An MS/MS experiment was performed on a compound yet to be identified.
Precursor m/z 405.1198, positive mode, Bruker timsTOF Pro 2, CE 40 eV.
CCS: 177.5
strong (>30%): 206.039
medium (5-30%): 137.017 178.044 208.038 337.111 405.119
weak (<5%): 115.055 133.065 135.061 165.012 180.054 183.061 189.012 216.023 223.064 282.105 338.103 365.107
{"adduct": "[M+H]+", "neutral_mass": "404.1119", "precursor_ion": "C19H19F2N4O2S+", "fragments": "365.107 C19H17N4O2S+; 337.111 C18H17N4OS+; 135.061 C9H8F+", "formula": "C19H18F2N4O2S", "rdbe": "12", "groups": "amide; aniline nitrogen; benzene ring; thiophene; pyrimidine", "smiles": "Cc1nc(N)c2c(C)c(C(=O)NC3CC3c3ccc(OC(F)F)cc3)sc2n1"}
